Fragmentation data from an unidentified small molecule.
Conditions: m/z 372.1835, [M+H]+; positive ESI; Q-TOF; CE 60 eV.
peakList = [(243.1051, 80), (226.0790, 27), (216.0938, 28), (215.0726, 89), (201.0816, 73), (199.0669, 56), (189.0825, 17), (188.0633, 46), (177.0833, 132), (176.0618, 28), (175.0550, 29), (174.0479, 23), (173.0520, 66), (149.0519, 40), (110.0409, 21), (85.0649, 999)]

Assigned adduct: [M+H]+. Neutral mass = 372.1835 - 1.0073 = 371.1762 Da.
10 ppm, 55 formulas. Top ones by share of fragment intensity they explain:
C19H22FN5O2 +1.3 ppm, 27%
C12H30N5O4PS +1.6 ppm, 21%
C11H26FN7O4S +3.0 ppm, 16%
C18H27ClFN3O2 -3.7 ppm, 20%
C14H25N7O3S +6.1 ppm, 21%
Preferred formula C19H22FN5O2 -- +1.3 ppm, RDBE 11, strongest fragment support.
Which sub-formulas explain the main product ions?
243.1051 C13H12FN4+, loss of C6H11NO2
215.0726 C11H8FN4+, loss of C8H15NO2
201.0816 C12H10FN2+, loss of C7H13N3O2
199.0669 C12H8FN2+, loss of C7H15N3O2
188.0633 C10H7FN3+, loss of C9H16N2O2
173.0520 C10H6FN2+, loss of C9H17N3O2
85.0649 C5H9O+, loss of C14H14FN5O
These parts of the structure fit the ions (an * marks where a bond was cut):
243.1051 *CCCc1nn(-c2ccc(F)cc2)c(N)c1C#N
215.0726 *Cc1nn(-c2ccc(F)cc2)c(N)c1C#N
188.0633 *Cc1nn(-c2ccc(F)cc2)c(N)c1*
85.0649 *C1(C)CCCO1
Confirmed: CC1(C(=O)NCCCc2nn(-c3ccc(F)cc3)c(N)c2C#N)CCCO1 (C19H22FN5O2).
